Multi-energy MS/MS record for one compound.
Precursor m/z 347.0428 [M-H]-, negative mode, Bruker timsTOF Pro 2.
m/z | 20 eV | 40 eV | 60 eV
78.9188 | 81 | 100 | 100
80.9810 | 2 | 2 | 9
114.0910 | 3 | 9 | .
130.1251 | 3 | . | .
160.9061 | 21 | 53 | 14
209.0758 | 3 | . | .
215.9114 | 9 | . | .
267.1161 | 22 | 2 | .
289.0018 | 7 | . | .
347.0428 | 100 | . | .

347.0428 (C13H20BrN2O2S-) is most intense at low collision energy but is overtaken by 78.9188 (Br-) at high collision energy.
{"fragments": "267.1161 C13H19N2O2S-; 160.9061 C4H2BrS-; 78.9188 Br-", "formula": "C13H21BrN2O2S", "smiles": "CC(C)N(CC(C)(C)O)C(=O)NCc1ccc(Br)s1", "name": "1-[(5-bromothiophen-2-yl)methyl]-3-(2-hydroxy-2-methylpropyl)-3-(propan-2-yl)urea"}
